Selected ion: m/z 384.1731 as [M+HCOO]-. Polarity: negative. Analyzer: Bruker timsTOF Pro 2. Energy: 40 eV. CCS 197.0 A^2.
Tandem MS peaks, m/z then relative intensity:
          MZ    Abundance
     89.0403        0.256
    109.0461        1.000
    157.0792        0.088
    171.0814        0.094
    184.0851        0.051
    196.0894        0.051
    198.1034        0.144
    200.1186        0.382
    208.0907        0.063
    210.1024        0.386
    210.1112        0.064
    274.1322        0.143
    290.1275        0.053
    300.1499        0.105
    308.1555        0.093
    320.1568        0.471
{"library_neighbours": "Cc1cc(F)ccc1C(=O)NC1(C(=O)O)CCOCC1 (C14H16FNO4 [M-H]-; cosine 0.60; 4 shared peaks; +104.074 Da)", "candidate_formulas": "C20H22FN3O (+0.6 ppm), C12H23F6N3O (+1.1 ppm), C23H21N3 (+4.0 ppm), C18H27FNO2P (-4.3 ppm); 31 CHNOPSFCl formulas within 10 ppm", "formula": "C20H22FN3O", "precursor_ion": "C21H23FN3O3-", "rdbe": "11", "groups": "alcohol, benzene ring, pyrazole, aryl fluoride", "smiles": "Cc1ccccc1-c1cc(NCc2cccc(C)c2F)n(CCO)n1"}
